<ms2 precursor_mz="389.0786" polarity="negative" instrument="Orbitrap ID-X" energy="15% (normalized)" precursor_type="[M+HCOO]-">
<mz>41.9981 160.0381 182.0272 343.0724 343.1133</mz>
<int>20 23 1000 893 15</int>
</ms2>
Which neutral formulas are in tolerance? C15H15F3N2O2S (-0.7 ppm), C11H22FN2O3PS2 (+3.0 ppm), C8H12F4N8OS (+3.8 ppm), C11H17N6O3PS (-4.8 ppm); 55 CHNOPSFCl formulas within 5 ppm
Molecular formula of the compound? C15H15F3N2O2S
Anyone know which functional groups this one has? alcohol, urea, benzene ring, thiophene, trifluoromethyl
Translate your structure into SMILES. CC(O)(CNC(=O)Nc1cccc(C(F)(F)F)c1)c1cccs1
